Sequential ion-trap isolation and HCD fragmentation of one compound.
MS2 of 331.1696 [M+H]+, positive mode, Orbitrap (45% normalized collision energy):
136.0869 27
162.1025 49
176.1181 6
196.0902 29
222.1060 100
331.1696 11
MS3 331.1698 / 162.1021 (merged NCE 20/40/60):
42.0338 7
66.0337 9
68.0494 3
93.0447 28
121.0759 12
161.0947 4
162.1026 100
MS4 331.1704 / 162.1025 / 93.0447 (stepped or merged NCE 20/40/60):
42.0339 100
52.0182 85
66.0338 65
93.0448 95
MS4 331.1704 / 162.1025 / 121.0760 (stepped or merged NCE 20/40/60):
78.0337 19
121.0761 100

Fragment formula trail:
C16H23N6S+, minus C7H11N3S gives C9H12N3+, minus C4H7N gives C5H5N2+
C16H23N6S+, minus C7H11N3S gives C9H12N3+, minus C2H3N gives C7H9N2+
Which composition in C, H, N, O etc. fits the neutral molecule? C16H22N6S
Structure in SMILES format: CCc1cc(N2CCN(c3ccnc(C)n3)CC2)nc(SC)n1
Name: 4-ethyl-6-[4-(2-methylpyrimidin-4-yl)piperazin-1-yl]-2-(methylsulfanyl)pyrimidine
